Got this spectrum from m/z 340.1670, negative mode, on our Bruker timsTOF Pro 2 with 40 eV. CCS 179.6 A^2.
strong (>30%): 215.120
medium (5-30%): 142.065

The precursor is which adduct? [M+HCOO]-. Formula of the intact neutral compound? C18H21N3O. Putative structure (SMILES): c1ccc2c(CC3COCCN3Cc3cc[nH]c3)c[nH]c2c1.
